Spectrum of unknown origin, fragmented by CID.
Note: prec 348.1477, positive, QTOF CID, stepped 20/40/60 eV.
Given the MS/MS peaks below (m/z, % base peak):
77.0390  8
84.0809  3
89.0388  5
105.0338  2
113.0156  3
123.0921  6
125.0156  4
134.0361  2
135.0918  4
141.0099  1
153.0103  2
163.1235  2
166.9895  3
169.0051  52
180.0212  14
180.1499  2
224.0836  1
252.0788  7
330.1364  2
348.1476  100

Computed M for [M+H]+: 348.1477 - 1.0073 = 347.1404
63 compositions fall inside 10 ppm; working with C18H22ClN3O2 (+1.1 ppm; RDBE 9).
Subformula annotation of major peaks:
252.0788 C13H15ClNO2+, loss of C5H8N2
180.0212 C9H7ClNO+, loss of C9H16N2O
169.0051 C8H6ClO2+, loss of C10H17N3
125.0156 C7H6Cl+, loss of C11H17N3O2; chlorobenzyl
123.0921 C7H11N2+, loss of C11H12ClNO2
89.0388 C7H5+, loss of C11H18ClN3O2
77.0390 C6H5+, loss of C12H18ClN3O2; phenyl
We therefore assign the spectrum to CCn1cc(C2CCN(Cc3c(Cl)cccc3C(=O)O)CC2)cn1, a compound of formula C18H22ClN3O2.
